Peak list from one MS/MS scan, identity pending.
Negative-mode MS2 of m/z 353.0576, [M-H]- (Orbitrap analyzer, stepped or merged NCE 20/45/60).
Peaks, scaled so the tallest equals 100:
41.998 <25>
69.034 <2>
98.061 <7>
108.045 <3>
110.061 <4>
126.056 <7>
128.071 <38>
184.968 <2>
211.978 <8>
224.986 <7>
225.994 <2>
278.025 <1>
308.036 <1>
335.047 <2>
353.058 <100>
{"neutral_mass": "354.0650", "precursor_ion": "C15H15Cl2N4O2-", "fragments": "211.978 C8H4Cl2N3-, 128.071 C6H10NO2-, 126.056 C6H8NO2-, 110.061 C6H8NO-, 98.061 C5H8NO-, 41.998 CNO-", "diagnostic_ions": "41.998 = cyanate", "formula": "C15H16Cl2N4O2", "rdbe": "9", "groups": "amide, aniline nitrogen, benzene ring, aryl chloride", "smiles": "NC(=O)C1(CNc2cnc3cc(Cl)c(Cl)cc3n2)CCOCC1"}
